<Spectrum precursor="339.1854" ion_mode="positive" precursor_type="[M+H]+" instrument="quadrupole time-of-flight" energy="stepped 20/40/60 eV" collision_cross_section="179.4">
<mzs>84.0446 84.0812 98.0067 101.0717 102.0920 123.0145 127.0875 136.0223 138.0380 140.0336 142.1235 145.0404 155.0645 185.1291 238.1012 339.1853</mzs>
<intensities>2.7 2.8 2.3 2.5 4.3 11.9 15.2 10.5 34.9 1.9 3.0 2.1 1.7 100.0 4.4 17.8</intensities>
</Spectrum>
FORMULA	C16H26N4O2S
SMILES	CC(CNC(=O)NC(c1nccs1)C1CC1)N1CCOCC1C
